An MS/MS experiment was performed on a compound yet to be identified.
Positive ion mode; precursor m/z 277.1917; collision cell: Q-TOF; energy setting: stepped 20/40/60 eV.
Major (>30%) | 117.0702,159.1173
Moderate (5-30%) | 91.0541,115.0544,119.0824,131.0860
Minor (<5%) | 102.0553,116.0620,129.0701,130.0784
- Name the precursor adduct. [M+H]+
- MolecularFormula: C16H24N2O2
- SMILES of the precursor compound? COC(CN)C(=O)NC(C)c1ccc2c(c1)CCCC2
